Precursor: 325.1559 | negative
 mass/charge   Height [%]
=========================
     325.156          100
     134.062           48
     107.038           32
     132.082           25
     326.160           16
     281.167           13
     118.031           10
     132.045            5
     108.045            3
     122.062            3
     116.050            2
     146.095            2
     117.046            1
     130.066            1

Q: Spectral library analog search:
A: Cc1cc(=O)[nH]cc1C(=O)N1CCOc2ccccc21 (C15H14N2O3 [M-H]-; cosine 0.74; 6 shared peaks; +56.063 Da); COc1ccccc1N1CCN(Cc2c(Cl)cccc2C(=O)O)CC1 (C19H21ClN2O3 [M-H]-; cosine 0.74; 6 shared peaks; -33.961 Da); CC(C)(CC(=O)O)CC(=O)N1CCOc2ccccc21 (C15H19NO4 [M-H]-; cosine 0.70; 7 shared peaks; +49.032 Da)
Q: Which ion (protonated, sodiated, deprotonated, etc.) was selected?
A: [M-H]-
Q: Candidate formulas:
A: C19H22N2O3 (+0.4 ppm), C12H27FN4OS2 (+6.6 ppm), C13H24F2N2O5 (-6.6 ppm); 41 CHNOPSFCl formulas within 10 ppm
Q: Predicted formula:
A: C19H22N2O3
Q: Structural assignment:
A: COc1ccccc1N1CCN(Cc2ccccc2C(=O)O)CC1
Q: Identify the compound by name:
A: 2-{[4-(2-methoxyphenyl)piperazin-1-yl]methyl}benzoic acid
Q: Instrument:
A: Bruker timsTOF Pro 2
Q: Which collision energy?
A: stepped 20/40/60 eV
Q: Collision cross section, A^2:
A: 186.3
